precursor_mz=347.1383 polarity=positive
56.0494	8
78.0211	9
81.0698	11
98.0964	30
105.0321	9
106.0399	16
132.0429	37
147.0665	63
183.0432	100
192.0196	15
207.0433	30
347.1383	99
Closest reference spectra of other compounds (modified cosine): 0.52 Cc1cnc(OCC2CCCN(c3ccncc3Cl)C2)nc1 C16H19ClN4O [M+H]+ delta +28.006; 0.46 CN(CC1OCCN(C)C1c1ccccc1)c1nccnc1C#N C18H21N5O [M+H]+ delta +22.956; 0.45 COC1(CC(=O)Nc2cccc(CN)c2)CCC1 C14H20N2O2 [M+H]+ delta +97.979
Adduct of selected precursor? [M+H]+
MolecularFormula: C16H19ClN6O
Name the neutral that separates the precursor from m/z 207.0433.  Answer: C7H12N2O
Canonical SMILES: CC1CCN(C(=O)CC#N)CC1N(C)c1nc(Cl)nc2[nH]ccc12
Instrument: Orbitrap ID-X, MSn scans merged into one pseudo-MS2
Collision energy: NCE 20/40/45/60 merged
